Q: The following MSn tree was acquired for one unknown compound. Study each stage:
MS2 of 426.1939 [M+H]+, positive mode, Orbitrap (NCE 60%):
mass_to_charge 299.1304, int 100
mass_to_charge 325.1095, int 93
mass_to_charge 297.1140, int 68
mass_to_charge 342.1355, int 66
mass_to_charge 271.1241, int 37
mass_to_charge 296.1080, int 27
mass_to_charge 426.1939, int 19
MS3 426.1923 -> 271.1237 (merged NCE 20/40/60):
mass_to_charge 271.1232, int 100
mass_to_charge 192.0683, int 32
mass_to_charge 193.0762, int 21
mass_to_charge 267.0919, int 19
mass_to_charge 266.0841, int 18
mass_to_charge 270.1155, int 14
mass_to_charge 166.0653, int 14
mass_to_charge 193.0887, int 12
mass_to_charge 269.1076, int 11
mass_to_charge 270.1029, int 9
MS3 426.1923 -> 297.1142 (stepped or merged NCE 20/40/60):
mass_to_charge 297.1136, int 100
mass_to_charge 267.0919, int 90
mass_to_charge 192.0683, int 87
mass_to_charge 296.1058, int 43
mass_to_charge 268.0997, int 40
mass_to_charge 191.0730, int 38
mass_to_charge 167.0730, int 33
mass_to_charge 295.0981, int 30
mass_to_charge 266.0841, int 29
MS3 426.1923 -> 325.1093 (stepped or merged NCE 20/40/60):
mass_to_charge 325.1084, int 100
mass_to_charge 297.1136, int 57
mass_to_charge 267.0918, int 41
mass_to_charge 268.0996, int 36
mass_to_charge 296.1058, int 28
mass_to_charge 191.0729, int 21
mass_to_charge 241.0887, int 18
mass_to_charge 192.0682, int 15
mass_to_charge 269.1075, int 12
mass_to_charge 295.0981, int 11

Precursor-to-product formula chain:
C25H24N5O2+ -(C6H11NO2)-> C19H13N4+
C25H24N5O2+ -(C5H11NO)-> C20H13N4O+
Predicted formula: C25H23N5O2. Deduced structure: O=C(NC1CCOCC1)c1ccc(-c2cc(-c3cn[nH]c3-c3ccccn3)ccn2)cc1.
